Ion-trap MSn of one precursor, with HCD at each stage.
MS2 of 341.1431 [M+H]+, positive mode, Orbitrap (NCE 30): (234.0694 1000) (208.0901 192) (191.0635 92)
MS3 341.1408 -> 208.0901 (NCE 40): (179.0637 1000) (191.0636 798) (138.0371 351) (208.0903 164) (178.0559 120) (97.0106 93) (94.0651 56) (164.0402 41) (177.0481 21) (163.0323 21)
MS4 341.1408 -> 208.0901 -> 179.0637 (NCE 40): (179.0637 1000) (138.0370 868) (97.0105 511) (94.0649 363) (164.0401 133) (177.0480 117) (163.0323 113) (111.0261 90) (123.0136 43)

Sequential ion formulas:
C18H21N4OS+ -(C8H7NO)-> C10H14N3S+ -(CH3N)-> C9H11N2S+
1. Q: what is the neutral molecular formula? C18H20N4OS
2. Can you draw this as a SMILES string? Cc1ccccc1NC(=O)NCCc1nc(-c2cccs2)cn1C
